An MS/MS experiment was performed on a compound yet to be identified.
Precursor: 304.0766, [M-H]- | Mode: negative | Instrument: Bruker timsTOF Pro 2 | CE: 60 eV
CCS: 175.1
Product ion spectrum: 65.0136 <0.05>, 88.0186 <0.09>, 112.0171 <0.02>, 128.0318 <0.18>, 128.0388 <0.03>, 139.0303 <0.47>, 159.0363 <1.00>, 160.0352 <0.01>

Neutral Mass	305.0837
Formula	C12H9F2N7O
Smiles	O=C(NCc1nnn[nH]1)c1ccn(-c2ccc(F)cc2F)n1
